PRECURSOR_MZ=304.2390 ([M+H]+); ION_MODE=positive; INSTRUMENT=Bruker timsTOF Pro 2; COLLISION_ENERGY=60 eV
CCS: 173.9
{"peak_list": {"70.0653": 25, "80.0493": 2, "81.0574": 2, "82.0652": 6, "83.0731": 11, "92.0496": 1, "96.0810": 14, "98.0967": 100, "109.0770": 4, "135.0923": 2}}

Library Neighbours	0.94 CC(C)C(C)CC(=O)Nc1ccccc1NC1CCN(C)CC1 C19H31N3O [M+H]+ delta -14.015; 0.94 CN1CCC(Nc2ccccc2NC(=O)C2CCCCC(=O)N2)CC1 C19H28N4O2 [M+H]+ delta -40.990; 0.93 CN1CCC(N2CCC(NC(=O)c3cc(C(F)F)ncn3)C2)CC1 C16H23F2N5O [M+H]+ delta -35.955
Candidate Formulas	C18H29N3O (+2.2 ppm), C16H34NO2P (-3.3 ppm), C17H34ClNO (-3.9 ppm), C11H26FN9 (+7.3 ppm); 6 CHNOPSFCl formulas within 10 ppm
Formula	C18H29N3O
Fragments	98.0967 C6H12N+; 96.0810 C6H10N+; 70.0653 C4H8N+
Smiles	CN1CCC(Nc2ccccc2NC(=O)CC(C)(C)C)CC1
